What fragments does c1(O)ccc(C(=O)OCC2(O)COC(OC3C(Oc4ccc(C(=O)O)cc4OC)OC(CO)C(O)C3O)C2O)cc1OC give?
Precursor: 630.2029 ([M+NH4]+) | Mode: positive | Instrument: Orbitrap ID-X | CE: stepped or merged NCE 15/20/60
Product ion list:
[
97.0281 / 1.000 C5H5O2+
151.0390 / 0.297 C8H7O3+
163.0390 / 0.041 C9H7O3+
181.0497 / 0.073 C9H9O4+
247.0601 / 0.650 C13H11O5+
265.0706 / 0.654 C13H13O6+
283.0815 / 0.255 C13H15O7+
]
